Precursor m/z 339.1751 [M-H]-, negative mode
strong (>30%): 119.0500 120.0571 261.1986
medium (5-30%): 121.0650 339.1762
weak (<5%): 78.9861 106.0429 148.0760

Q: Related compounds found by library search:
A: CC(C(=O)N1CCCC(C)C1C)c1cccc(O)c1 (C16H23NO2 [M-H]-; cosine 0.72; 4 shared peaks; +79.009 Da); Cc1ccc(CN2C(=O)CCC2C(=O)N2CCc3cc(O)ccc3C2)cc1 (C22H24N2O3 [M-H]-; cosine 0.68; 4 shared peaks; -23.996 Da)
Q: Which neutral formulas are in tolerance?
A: C17H28N2O3S (+0.9 ppm), C18H21FN6 (+3.5 ppm), C19H29ClO3 (+5.4 ppm), C19H26F2O3 (-7.7 ppm), C13H24N8OS (+8.8 ppm); 40 CHNOPSFCl formulas within 10 ppm
Q: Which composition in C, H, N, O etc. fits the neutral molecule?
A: C17H28N2O3S
Q: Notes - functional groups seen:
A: phenol, tertiary amine, sulfonamide, benzene ring, piperidine
Q: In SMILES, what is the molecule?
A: CCN(CC1CCCN(S(C)(=O)=O)C1)C(C)c1cccc(O)c1
Q: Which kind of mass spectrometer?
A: Bruker timsTOF Pro 2
Q: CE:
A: 40 eV
Q: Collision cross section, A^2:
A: 189.6
